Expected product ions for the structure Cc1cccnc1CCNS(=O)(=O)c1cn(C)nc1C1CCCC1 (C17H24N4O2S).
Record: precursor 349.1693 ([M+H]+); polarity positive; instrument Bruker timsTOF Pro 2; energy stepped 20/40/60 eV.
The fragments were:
big peaks, above 30% of base peak at m/z 199.0542; 349.1698.
mid-size peaks, 5-30% at m/z 92.0500; 107.0734; 120.0813; 133.0765; 135.0921; 141.0486; 151.0330; 151.1234; 177.0486.
small peaks, below 5% at m/z 106.0657; 136.0217; 148.0220; 153.0487.
